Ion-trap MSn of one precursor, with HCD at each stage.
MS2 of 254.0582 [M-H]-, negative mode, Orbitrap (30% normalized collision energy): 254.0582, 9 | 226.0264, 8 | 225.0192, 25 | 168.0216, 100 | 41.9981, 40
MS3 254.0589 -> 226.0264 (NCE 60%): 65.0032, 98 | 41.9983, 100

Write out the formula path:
C12H13ClNO3- -(C2H4)-> C10H9ClNO3-
{"formula": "C12H14ClNO3", "smiles": "Cc1cc(Cl)ccc1C(=O)NC(C)CC(=O)O"}
